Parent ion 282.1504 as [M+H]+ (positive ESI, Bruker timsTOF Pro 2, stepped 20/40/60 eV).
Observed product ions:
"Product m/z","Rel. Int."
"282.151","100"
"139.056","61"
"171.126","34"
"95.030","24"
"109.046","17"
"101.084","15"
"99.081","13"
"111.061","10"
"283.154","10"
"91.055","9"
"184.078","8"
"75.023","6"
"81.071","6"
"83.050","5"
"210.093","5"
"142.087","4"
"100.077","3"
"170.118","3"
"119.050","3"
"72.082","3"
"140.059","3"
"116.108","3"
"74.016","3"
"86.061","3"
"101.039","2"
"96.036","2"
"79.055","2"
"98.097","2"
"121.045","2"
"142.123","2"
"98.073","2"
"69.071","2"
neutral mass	281.1427
precursor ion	C15H21FNO3+
formula	C15H20FNO3
groups	amide; benzene ring; aryl fluoride
smiles	CC(Oc1cccc(F)c1)C(=O)NC(C)C1CCOC1
